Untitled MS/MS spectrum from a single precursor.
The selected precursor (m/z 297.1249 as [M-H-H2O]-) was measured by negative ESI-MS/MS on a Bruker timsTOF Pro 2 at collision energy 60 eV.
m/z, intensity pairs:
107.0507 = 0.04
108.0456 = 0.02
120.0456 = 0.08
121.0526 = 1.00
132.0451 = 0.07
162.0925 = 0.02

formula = C17H20N2O4
smiles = CC(C)Oc1cncc(C(=O)N2CCOC(c3ccco3)C2)c1
name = 2-(furan-2-yl)-4-[5-(propan-2-yloxy)pyridine-3-carbonyl]morpholine
